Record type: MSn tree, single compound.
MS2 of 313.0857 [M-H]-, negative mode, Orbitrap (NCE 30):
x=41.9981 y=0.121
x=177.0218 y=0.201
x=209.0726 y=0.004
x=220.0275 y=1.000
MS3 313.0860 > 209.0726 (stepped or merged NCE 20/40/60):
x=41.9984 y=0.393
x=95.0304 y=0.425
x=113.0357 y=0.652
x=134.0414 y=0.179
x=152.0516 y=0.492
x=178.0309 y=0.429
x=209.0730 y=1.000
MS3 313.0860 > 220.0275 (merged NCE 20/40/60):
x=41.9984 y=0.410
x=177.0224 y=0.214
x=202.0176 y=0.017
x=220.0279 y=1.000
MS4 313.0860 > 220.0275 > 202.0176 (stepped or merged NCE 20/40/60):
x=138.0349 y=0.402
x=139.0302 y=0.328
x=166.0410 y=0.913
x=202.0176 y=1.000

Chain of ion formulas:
C16H14ClN4O- -(C6H7N)-> C10H7ClN3O- -(H2O)-> C10H5ClN3-
- Which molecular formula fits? C16H15ClN4O
- Deduced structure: CC(NC(=O)c1cn[nH]c1-c1cccc(Cl)c1)c1ccc[nH]1
